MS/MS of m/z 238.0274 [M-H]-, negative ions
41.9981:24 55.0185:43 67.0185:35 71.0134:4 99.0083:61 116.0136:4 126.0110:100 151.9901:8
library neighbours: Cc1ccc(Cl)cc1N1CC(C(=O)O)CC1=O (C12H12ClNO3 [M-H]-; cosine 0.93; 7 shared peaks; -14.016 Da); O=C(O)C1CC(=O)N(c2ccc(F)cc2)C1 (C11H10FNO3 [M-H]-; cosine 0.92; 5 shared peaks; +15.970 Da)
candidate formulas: C11H10ClNO3 (-1.0 ppm), C6H11Cl2N5O (+2.6 ppm), C7H8F3N3OS (+2.8 ppm), C5H11ClN5O2P (+3.3 ppm), C12H5F4N (-4.8 ppm); 10 CHNOPSFCl formulas within 5 ppm
formula: C11H10ClNO3
name: 1-(4-chlorophenyl)-5-oxopyrrolidine-3-carboxylic acid
smiles: O=C(O)C1CC(=O)N(c2ccc(Cl)cc2)C1
instrument: Orbitrap ID-X
collision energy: NCE 60%
